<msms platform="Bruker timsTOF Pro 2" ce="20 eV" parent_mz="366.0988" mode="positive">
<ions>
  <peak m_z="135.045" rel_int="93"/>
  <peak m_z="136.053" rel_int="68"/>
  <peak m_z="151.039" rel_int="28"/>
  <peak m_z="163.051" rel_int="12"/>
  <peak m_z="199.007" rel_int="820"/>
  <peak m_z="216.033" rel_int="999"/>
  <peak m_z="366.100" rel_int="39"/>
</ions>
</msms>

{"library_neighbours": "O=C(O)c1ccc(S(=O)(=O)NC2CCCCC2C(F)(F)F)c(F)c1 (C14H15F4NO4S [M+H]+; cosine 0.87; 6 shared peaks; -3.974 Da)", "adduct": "[M+H]+", "formula": "C15H18F3NO4S", "fragments": "216.033 C8H10NO4S+; 199.007 C8H7O4S+; 135.045 C8H7O2+", "smiles": "O=S(=O)(NC1CCC(C(F)(F)F)CC1)c1ccc2c(c1)OCCO2"}
